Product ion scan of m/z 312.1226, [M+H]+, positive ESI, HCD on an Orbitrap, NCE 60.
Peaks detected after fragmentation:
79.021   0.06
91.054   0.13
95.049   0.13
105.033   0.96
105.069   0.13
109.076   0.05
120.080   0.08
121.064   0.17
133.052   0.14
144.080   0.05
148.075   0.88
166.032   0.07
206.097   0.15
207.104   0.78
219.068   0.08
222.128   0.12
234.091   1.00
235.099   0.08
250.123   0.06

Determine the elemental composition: C18H17NO4. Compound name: methyl hydroxy(1-methyl-2-oxo-2,3-dihydro-1H-indol-3-yl)phenylacetate. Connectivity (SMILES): COC(=O)C(O)(c1ccccc1)C1C(=O)N(C)c2ccccc21.
